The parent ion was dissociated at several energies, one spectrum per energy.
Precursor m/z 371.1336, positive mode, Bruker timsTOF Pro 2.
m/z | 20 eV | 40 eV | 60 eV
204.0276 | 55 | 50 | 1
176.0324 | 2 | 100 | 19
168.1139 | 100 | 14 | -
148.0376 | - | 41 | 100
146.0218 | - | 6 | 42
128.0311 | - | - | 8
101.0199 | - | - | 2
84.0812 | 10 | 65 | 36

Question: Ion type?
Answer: [M+H]+
Question: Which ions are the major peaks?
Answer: 204.0276 C8H5F3NO2+; 176.0324 C7H5F3NO+; 148.0376 C6H5F3N+; 146.0218 C6H3F3N+; 84.0812 C5H10N+
Question: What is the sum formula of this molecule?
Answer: C16H17F3N4O3
Question: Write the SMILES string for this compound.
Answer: c1ccc(C(F)(F)F)c(=O)n1CC(=O)N1CCCCC1c1noc(C)n1
